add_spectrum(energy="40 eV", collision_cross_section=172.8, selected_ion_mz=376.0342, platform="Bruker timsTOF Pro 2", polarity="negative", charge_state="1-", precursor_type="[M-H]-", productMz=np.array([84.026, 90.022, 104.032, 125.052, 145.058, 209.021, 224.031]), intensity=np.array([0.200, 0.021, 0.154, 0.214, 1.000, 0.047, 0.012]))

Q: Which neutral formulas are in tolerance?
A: C12H8ClF4N7O (-0.1 ppm), C14H14ClF2N3O3S (+0.6 ppm), C11H18Cl2F5NOS (+2.2 ppm), C11H18ClF2N3O3S2 (-8.3 ppm); 168 CHNOPSFCl formulas within 10 ppm
Q: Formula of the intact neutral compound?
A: C14H14ClF2N3O3S
Q: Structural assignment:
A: Cc1nn(C)c(S(=O)(=O)NC2COc3cccc(Cl)c32)c1C(F)F
